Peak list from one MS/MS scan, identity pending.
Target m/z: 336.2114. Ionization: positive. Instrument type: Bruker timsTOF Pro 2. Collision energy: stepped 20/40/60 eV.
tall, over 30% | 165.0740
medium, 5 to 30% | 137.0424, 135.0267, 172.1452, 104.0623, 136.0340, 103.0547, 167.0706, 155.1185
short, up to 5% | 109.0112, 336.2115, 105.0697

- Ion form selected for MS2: [M+H]+
- Neutral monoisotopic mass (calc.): 335.2031
- Which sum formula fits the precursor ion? C18H30N3OS+
- Which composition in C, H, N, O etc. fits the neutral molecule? C18H29N3OS
- Sum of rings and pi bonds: 6
- Inferred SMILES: C(C)(NC(=O)N1CCC(CN(C)C)C1)c1ccc(SCC)cc1
- What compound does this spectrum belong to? 3-[(dimethylamino)methyl]-N-{1-[4-(ethylsulfanyl)phenyl]ethyl}pyrrolidine-1-carboxamide
